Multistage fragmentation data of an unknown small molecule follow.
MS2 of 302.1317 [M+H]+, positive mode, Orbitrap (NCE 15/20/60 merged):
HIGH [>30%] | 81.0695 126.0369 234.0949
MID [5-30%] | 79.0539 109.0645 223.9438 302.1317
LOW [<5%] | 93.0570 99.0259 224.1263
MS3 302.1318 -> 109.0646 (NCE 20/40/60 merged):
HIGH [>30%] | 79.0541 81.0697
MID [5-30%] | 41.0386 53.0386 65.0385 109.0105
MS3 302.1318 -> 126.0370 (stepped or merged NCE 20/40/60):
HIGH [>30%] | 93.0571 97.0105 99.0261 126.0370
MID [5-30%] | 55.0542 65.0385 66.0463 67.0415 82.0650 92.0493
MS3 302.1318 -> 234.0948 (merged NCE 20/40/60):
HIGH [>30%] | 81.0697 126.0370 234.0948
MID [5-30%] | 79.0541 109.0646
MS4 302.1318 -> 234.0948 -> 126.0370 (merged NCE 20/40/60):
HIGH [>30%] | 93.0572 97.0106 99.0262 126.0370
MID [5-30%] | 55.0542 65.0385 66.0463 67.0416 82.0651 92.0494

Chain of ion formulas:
C16H20N3OS+ -(C9H11N3S)-> C7H9O+
C16H20N3OS+ -(C10H12N2O)-> C6H8NS+
C16H20N3OS+ -(C3H4N2)-> C13H16NOS+ -(C7H8O)-> C6H8NS+
Molecular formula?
C16H19N3OS
Propose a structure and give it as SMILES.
n1(C(CNC(=O)C2CC=CCC2)c2ccsc2)cccn1
